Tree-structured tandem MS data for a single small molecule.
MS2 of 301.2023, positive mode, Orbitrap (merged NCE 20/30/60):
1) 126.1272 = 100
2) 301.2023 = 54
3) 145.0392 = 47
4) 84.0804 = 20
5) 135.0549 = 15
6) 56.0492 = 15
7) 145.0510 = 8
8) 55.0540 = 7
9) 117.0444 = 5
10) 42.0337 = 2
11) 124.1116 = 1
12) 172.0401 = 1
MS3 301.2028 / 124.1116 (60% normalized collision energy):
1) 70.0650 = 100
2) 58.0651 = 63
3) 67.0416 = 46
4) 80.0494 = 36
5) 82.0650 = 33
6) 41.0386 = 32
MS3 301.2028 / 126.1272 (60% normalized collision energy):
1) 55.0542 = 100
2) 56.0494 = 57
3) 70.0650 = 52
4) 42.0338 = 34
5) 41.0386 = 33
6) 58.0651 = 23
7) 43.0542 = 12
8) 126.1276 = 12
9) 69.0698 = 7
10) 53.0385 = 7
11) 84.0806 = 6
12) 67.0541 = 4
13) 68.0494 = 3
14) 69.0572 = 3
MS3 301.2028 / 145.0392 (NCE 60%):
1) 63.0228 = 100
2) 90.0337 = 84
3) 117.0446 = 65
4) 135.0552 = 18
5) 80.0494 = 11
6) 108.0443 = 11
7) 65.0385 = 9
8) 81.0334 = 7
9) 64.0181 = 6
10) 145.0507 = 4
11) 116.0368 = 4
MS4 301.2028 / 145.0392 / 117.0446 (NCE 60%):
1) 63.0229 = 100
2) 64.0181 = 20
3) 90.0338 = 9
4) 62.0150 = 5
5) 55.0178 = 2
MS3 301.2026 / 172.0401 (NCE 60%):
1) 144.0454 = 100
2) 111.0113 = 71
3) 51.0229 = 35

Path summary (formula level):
C17H25N4O+, minus C9H11N3O gives C8H14N+
C17H25N4O+, minus C9H9N3O gives C8H16N+
C17H25N4O+, minus C9H20N2 gives C8H5N2O+, minus CO gives C7H5N2+
Question: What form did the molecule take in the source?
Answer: [M+H]+
Question: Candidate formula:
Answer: C17H24N4O
Question: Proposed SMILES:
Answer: CC(C)N1CCC(N(C)C(=O)c2cnc3[nH]ccc3c2)CC1
